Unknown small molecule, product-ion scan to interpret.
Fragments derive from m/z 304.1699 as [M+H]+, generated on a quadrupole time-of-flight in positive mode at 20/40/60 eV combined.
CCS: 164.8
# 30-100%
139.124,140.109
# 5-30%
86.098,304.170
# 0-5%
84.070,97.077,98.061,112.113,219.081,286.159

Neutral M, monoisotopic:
303.1617
Precursor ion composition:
C13H26N3O3S+
Fragmentation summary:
219.081 C8H15N2O3S+; 140.109 C8H14NO+; 139.124 C8H15N2+; 97.077 C5H9N2+; 86.098 C5H12N+
What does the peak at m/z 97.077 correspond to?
C5H9N2+
Losses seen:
C5H11N (piperidine) to 219.081
Based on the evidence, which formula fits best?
C13H25N3O3S
What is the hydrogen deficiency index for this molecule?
3
Functional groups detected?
lactam; sulfonamide; piperidine
Please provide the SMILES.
O=C1CCCCCN1CCNS(=O)(=O)N1CCCCC1
